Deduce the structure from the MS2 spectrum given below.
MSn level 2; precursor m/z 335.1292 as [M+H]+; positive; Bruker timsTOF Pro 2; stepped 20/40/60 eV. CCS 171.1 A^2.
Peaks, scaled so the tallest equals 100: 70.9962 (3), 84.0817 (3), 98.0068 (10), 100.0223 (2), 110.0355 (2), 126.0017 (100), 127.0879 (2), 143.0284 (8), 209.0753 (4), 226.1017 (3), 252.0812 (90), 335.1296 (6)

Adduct [M+H]+ -> M = 335.1292 - 1.0073 = 334.1219 Da
Accurate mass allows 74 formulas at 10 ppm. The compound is C14H18N6O2S (+2.2 ppm, 9 rings plus double bonds).
Peak-by-peak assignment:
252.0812 C11H14N3O2S+, loss of C3H5N3
209.0753 C10H13N2OS+, loss of C4H6N4O
143.0284 C5H7N2OS+, loss of C9H12N4O
126.0017 C5H4NOS+, loss of C9H15N5O
98.0068 C4H4NS+, loss of C10H15N5O2
Pieces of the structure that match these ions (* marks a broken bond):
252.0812 *C(=O)N1CCC(NC(=O)c2scnc2C)CC1
209.0753 *CCC(CC*)NC(=O)c1scnc1C
143.0284 *NC(=O)c1scnc1C
126.0017 *C(=O)c1scnc1C
Match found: C14H18N6O2S / Cc1ncsc1C(=O)NC1CCN(C(=O)Nc2cn[nH]c2)CC1
